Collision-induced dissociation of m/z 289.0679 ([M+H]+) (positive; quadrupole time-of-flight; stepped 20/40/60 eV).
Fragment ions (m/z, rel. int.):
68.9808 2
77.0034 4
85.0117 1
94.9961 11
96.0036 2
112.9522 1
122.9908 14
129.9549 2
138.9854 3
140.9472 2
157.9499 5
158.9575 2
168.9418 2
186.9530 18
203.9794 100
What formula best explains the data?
C11H16N2O3S2
Please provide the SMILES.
CCN(C(=O)c1sc(S(N)(=O)=O)cc1C)C1CC1
